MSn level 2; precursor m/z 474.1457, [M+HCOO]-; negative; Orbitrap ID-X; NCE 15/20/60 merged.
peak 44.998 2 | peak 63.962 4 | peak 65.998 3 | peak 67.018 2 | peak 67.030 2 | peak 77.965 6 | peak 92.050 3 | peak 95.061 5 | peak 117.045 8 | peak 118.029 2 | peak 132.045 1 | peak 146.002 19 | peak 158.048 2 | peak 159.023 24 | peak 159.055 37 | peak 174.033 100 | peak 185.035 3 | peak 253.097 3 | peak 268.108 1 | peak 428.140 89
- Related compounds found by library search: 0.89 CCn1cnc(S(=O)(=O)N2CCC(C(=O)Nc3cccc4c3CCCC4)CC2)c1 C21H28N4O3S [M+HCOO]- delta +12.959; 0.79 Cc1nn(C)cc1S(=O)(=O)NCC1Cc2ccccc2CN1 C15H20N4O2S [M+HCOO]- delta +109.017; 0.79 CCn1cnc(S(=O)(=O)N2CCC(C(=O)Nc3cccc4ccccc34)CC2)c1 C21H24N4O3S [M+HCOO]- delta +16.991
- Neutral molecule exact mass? 429.1471
- What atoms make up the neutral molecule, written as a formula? C20H23N5O4S
- From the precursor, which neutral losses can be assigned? CH2O2 (formic acid from the adduct) to 428.140
- Resolved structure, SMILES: CCn1cnc(S(=O)(=O)N2CCC(C(=O)Nc3cccc(-c4ccno4)c3)CC2)c1
- What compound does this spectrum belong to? 1-[(1-ETHYL-1H-IMIDAZOL-4-YL)SULFONYL]-N-[3-(1,2-OXAZOL-5-YL)PHENYL]PIPERIDINE-4-CARBOXAMIDE
